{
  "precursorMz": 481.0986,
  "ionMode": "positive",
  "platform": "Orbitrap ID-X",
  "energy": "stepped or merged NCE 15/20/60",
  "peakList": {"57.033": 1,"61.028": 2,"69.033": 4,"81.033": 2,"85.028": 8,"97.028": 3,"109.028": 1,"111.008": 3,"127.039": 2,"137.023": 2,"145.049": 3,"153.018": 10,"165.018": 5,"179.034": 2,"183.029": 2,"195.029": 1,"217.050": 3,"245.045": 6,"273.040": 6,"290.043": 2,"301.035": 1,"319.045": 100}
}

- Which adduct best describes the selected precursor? [M+H]+
- Formula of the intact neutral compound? C21H20O13
- Best-matching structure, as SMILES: O=c1c(OC2OC(CO)C(O)C(O)C2O)c(-c2cc(O)c(O)c(O)c2)oc2cc(O)cc(O)c12
- Name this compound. myricetin-3-O-hexoside
- Taxa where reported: Betula pubescens, Betula pendula and 59 more
